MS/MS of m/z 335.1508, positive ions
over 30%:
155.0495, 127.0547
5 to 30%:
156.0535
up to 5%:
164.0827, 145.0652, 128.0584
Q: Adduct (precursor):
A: [M+H]+
Q: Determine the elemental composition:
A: C19H18N4O2
Q: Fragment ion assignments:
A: 164.0827 C8H10N3O+; 155.0495 C11H7O+; 127.0547 C10H7+
Q: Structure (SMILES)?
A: c1nn(C)cc1N1CCC(NC(=O)c2ccc3ccccc3c2)C1=O
Q: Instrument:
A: Bruker timsTOF Pro 2
Q: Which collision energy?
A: 40 eV
Q: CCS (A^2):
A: 184.9
